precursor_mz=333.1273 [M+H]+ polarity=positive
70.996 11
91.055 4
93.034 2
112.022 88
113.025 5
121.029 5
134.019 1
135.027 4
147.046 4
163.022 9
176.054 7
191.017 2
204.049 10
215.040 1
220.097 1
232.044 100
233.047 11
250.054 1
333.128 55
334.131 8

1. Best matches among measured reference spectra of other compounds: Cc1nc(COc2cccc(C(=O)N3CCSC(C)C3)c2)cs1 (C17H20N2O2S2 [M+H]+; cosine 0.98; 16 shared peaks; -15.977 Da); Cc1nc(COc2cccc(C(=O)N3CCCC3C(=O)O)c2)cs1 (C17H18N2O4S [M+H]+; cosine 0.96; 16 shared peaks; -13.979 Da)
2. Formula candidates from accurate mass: C17H20N2O3S (+1.7 ppm), C14H21FN2O4S (-1.8 ppm), C16H25ClO3S (-3.8 ppm), C9H17ClN10O2 (-7.3 ppm), C12H24ClF2N2O2P (-9.6 ppm); 73 CHNOPSFCl formulas within 10 ppm
3. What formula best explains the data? C17H20N2O3S
4. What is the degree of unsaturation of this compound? 9
5. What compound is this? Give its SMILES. C1OCCC1CNC(=O)c1cccc(OCc2csc(C)n2)c1
6. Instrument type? Bruker timsTOF Pro 2
7. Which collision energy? stepped 20/40/60 eV
8. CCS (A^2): 175.9
